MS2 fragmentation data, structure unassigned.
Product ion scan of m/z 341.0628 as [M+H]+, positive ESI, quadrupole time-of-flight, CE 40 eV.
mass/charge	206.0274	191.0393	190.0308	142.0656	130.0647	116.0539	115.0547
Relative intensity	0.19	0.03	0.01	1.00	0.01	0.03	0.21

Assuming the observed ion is [M+H]+, M is 341.0628 - 1.0073 = 340.0555 Da.
Of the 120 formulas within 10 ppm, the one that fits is C14H16N2O4S2 (+1.1 ppm, RDBE 8).
Fragment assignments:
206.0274 C10H8NO2S+, loss of C4H9NO2S
142.0656 C10H8N+, loss of C4H9NO4S2
Bond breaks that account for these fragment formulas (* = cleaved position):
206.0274 *S(=O)(=O)c1cccc2cc(C)cnc12
142.0656 *c1cccc2cc(C)cnc12
Final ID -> Cc1cnc2c(S(=O)(=O)NC3CCS(=O)(=O)C3)cccc2c1 | C14H16N2O4S2
